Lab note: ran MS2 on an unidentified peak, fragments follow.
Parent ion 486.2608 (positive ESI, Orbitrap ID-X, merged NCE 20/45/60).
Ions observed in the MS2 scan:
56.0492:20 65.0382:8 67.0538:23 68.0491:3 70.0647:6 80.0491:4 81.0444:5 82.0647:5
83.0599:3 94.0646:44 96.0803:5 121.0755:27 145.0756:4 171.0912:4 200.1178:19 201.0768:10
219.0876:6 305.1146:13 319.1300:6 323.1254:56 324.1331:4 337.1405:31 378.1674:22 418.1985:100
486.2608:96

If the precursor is [M+H]+, then M = 486.2608 - 1.0073 = 485.2535 Da.
Within 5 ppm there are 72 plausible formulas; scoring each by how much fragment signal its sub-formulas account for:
C27H39N3OS2 +0.1 ppm, 100%
C27H31N7O2 -0.8 ppm, 100%
C24H40FN3O2S2 -2.2 ppm, 100%
Tie-break: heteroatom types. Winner C27H31N7O2 (-0.8 ppm, RDBE 16); runner-up C27H39N3OS2 needs more element kinds.
Fragment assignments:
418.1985 C22H24N7O2+, loss of C5H8
337.1405 C17H17N6O2+, loss of C10H15N
323.1254 C16H15N6O2+, loss of C11H17N
121.0755 C7H9N2+, loss of C20H23N5O2
94.0646 C6H8N+, loss of C21H24N6O2
Bond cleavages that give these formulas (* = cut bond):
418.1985 *n1c(=O)c(C(C)=O)c(C)c2cnc(Nc3ccc(N4CCN(CC#C)CC4)cn3)nc21
121.0755 *N1CCN(CC#C)CC1
Answer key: Palbociclib-propargyl (C27H31N7O2); SMILES C#CCN1CCN(c2ccc(Nc3ncc4c(C)c(C(C)=O)c(=O)n(C5CCCC5)c4n3)nc2)CC1
